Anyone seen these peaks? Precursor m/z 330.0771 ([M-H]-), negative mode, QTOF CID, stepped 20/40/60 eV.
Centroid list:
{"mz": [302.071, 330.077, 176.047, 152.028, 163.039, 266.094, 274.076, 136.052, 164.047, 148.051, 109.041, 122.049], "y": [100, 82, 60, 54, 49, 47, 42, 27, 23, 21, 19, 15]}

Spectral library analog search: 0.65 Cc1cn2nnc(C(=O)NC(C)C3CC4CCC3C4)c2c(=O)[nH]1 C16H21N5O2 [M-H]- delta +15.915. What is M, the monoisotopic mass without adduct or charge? 331.0836. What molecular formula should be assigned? C15H14ClN5O2. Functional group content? amide; benzene ring; aryl chloride. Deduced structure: Cc1cn2nnc(C(=O)NCCc3ccccc3Cl)c2c(=O)[nH]1.
